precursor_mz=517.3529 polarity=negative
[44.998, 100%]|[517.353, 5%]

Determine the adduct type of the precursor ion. [M+HCOO]-. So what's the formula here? C30H48O4. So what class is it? Prenol lipids. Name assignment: Alisol B. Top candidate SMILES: CC(CC(O)C1OC1(C)C)C1=C2CC(O)C3C4(C)CCC(=O)C(C)(C)C4CCC3(C)C2(C)CC1. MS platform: Orbitrap ID-X. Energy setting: 20% (normalized).
